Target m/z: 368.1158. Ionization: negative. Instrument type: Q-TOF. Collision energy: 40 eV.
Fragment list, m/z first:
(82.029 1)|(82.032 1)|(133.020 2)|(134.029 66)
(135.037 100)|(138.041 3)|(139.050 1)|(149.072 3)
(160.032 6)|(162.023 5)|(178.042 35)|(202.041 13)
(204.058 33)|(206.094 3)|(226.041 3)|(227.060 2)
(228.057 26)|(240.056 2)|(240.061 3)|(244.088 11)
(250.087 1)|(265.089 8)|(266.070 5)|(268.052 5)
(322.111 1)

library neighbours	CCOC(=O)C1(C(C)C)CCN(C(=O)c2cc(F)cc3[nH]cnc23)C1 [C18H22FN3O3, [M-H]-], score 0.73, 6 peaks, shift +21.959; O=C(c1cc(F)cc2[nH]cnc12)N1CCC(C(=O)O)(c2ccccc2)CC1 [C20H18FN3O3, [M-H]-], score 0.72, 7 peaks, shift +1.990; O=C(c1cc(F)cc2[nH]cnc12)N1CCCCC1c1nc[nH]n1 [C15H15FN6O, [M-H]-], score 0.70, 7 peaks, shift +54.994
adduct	[M-H]-
candidate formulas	C18H16FN5O3 (-1.7 ppm), C13H19N7O4S (+3.1 ppm), C12H21ClF5N3O2 (-3.2 ppm), C13H25ClF4NO2P (-4.6 ppm), C14H25Cl2F4NO (-5.0 ppm); 94 CHNOPSFCl formulas within 10 ppm
formula	C18H16FN5O3
smiles	C1(c2ocnc2C(=O)NC)C2CC1N(C(=O)c1cc(F)cc3[nH]cnc13)C2
